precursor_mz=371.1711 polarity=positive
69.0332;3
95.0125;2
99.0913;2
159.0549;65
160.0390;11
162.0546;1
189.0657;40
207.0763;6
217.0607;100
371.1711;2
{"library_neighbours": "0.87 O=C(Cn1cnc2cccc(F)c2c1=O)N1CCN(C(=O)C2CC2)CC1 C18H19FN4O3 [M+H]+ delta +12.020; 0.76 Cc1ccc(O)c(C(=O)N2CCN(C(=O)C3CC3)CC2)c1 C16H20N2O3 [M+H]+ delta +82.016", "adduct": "[M+H]+", "candidate_formulas": "C19H22N4O4 (-0.8 ppm), C13H23N8O3P (+2.0 ppm), C18H26O8 (+2.9 ppm), C20H23FN4S (+2.9 ppm); 37 CHNOPSFCl formulas within 5 ppm", "formula": "C19H22N4O4", "precursor_ion": "C19H23N4O4+", "smiles": "COc1ccc2c(=O)n(CC(=O)N3CCN(C(=O)C4CC4)CC3)cnc2c1", "instrument": "Orbitrap ID-X", "collision_energy": "NCE 20/30/60 merged"}
